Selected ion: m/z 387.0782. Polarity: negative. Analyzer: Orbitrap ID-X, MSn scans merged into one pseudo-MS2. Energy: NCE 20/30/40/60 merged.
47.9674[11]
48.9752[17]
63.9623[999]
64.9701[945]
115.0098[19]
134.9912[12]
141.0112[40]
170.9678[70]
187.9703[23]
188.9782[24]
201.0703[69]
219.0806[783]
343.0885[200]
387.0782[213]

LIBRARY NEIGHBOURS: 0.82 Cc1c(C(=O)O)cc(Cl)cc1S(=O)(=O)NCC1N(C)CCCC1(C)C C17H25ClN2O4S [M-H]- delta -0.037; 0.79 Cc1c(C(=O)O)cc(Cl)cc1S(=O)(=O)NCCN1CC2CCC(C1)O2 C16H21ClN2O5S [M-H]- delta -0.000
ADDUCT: [M-H]-
NEUTRAL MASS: 388.0860
CANDIDATE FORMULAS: C14H23ClF2N2O2S2 (-0.7 ppm), C16H21ClN2O5S (-1.3 ppm), C12H17ClF4N6S (-1.4 ppm), C10H22ClN6O4PS (+1.4 ppm), C15H19ClFN4O3P (-3.2 ppm); 90 CHNOPSFCl formulas within 5 ppm
FORMULA: C16H21ClN2O5S
PRECURSOR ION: C16H20ClN2O5S-
FRAGMENTS: 343.0885 C15H20ClN2O3S-; 219.0806 C8H15N2O3S-; 170.9678 C7H4ClOS-; 64.9701 HO2S-; 63.9623 O2S-
SMILES: Cc1c(Cl)cc(C(=O)O)cc1S(=O)(=O)NCC1(N2CCOCC2)CC1
